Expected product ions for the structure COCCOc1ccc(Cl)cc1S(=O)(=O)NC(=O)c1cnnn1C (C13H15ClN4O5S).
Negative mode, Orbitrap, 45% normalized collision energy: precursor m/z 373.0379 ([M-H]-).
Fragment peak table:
              M/Z RelativeIntensity               Ion
           41.998                31              CNO-
           54.034                 6
          126.995               100          C6H4ClO-
          141.982                72
          164.998                40
          173.954                58
          248.999                12       C9H10ClO4S-
          373.037                 5    C13H14ClN4O5S-
